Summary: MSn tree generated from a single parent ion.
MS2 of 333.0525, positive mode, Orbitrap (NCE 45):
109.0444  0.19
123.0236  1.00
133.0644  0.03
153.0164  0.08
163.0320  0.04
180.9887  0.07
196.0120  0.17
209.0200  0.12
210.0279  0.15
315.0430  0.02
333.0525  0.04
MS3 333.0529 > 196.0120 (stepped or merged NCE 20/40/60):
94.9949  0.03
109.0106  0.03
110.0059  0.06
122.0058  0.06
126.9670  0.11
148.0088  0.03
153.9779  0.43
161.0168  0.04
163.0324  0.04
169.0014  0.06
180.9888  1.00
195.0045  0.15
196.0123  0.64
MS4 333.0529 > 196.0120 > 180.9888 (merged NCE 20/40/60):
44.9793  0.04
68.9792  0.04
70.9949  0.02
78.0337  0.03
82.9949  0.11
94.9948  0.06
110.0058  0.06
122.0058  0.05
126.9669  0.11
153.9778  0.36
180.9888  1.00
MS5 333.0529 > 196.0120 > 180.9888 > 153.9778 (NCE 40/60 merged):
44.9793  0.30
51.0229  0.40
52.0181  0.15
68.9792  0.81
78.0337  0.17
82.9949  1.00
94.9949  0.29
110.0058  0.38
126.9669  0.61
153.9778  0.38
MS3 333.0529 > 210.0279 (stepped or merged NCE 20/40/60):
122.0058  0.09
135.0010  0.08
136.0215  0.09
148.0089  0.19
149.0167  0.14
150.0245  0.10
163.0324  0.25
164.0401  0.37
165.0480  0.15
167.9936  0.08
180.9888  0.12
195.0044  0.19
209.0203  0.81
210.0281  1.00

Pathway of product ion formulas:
C16H14FN2OS2+ -(C8H6FO)-> C8H8N2S2+ -(CH3)-> C7H5N2S2+ -(CHN)-> C6H4NS2+
C16H14FN2OS2+ -(C7H4FO)-> C9H10N2S2+
{"adduct": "[M+H]+", "formula": "C16H13FN2OS2", "smiles": "CCc1cc2c(SCC(=O)c3ccc(F)cc3)ncnc2s1"}
